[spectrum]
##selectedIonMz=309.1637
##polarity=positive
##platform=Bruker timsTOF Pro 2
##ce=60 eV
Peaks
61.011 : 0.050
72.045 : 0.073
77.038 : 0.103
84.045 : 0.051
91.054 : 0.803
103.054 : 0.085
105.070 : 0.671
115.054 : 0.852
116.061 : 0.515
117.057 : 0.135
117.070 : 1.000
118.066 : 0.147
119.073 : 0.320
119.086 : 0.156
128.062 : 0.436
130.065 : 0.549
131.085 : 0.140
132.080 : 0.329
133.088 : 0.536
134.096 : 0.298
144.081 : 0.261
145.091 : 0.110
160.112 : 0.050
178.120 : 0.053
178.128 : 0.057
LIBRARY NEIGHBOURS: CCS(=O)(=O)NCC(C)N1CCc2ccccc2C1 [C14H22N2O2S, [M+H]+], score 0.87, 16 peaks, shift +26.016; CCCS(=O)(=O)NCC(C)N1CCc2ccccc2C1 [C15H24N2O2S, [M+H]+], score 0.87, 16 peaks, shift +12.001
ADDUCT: [M+H]+
CANDIDATE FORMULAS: C16H24N2O2S (+1.9 ppm), C15H26ClFO3 (+3.2 ppm), C15H29ClO2S (-4.1 ppm), C13H23ClF2N4 (-4.9 ppm); 28 CHNOPSFCl formulas within 10 ppm
FORMULA: C16H24N2O2S
DIAGNOSTIC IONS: 91.054 = benzyl/tropylium
GROUPS: amide, primary amine, thioether, benzene ring, morpholine
SMILES: c1(C2CN(C(=O)C(N)CCSC)CCO2)ccccc1C
